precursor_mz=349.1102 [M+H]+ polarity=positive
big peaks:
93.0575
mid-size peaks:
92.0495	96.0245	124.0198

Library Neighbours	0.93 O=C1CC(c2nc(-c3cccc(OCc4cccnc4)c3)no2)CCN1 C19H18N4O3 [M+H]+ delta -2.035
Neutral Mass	348.1023
Candidate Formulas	C19H13FN4O2 (+1.9 ppm), C18H18ClFN2O2 (-3.3 ppm), C14H21F5S2 (+7.0 ppm), C9H17FN10S2 (-9.7 ppm); 104 CHNOPSFCl formulas within 10 ppm
Formula	C19H13FN4O2
Fragments	96.0245 C5H3FN+; 92.0495 C6H6N+
Name	3-fluoro-5-(3-{3-[(pyridin-3-yl)methoxy]phenyl}-1,2,4-oxadiazol-5-yl)pyridine
Smiles	Fc1cncc(-c2nc(-c3cccc(OCc4cccnc4)c3)no2)c1
Instrument	Bruker timsTOF Pro 2
Collision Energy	40 eV
Ccs	193.5
